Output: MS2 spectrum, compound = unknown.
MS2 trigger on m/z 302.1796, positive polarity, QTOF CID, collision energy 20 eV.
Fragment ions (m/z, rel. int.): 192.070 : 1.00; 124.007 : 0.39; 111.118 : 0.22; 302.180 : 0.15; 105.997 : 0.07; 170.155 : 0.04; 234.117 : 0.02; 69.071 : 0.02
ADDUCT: [M+H]+
FORMULA: C15H27NO3S
SMILES: CC1CCC(NC(=O)CS(=O)(=O)C2CCCC2)C(C)C1
